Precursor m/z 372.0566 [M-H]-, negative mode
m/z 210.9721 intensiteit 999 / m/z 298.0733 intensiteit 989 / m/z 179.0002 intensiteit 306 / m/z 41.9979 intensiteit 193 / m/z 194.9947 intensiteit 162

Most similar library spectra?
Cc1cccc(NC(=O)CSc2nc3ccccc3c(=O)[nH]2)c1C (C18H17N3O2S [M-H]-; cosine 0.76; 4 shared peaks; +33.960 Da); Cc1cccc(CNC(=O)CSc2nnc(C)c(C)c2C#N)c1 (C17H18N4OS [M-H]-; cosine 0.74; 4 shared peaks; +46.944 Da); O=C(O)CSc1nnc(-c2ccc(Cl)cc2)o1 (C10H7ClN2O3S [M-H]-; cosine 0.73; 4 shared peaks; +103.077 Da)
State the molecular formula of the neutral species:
C18H16ClN3O2S
Identify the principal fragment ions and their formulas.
298.0733 C16H13ClN3O-, 210.9721 C8H4ClN2OS-, 179.0002 C8H4ClN2O-, 41.9979 CNO-
Neutral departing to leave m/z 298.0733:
C2H2OS
Is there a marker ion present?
41.9979 = cyanate
Structure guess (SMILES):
Cc1ccc(C)c(N2C(=O)CSC2=NNC(=O)c2ccccc2Cl)c1
Instrument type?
Orbitrap ID-X
Which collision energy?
NCE 20
